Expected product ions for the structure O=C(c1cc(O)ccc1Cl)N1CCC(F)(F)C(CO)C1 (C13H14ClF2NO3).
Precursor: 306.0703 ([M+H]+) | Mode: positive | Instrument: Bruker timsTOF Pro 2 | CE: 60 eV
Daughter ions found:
30-100% | 99.0000; 126.9950; 154.9918
5-30% | 72.9845
Ion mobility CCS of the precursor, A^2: 160.2
